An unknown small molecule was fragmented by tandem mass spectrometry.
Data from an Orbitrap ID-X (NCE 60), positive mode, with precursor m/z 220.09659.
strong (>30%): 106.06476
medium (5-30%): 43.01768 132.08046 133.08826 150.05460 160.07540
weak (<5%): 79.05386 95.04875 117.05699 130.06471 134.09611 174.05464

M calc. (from [M+H]+): 220.09659 - 1.0073 = 219.0893 Da
5 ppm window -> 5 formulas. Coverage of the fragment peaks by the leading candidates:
C10H15F2NS -0.1 ppm, 67%
C12H13NO3 -1.0 ppm, 100%
C7H14ClN5O +2.9 ppm, 15%
C6H14N5O2P +3.7 ppm, 41%
Under C12H13NO3, m/z 150.05460 reads as C8H8NO2+; under C10H15F2NS it has no valid formula.
The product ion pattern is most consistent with C12H13NO3 (mass error -1.0 ppm, RDBE 7).
Annotated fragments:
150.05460 C8H8NO2+, loss of C4H6O
133.08826 C9H11N+, loss of C3H3O3
132.08046 C9H10N+, loss of C3H4O3
106.06476 C7H8N+, loss of C5H6O3
43.01768 C2H3O+, loss of C10H11NO2
Conclusion: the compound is CC(=O)N1CCCc2cc(C(=O)O)ccc21, formula C12H13NO3.
